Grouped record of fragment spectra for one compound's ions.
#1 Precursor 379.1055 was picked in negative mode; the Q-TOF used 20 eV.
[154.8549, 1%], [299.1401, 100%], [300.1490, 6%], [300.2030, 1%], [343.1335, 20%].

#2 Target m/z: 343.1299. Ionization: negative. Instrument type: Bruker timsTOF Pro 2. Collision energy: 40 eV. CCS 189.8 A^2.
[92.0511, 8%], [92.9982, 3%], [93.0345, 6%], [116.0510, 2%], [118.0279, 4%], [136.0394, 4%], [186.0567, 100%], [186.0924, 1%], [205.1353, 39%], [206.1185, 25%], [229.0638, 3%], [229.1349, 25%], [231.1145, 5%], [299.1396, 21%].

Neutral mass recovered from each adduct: 344.1361 from 379.1055 as [M+Cl]-, 344.1372 from 343.1299 as [M-H]-.
- What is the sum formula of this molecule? C18H20N2O5
- Assigned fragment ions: from the [M-H]- precursor, 299.1396 C17H19N2O3-; 229.1349 C14H17N2O-; 205.1353 C12H17N2O-; 186.0567 C11H8NO2-; 92.0511 C6H6N-
- Assigned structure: CCC(C)(C)NC(=O)c1ccc(NC(=O)c2ccc(C(=O)O)o2)cc1
- Compound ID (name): 5-({4-[(2-methylbutan-2-yl)carbamoyl]phenyl}carbamoyl)furan-2-carboxylic acid
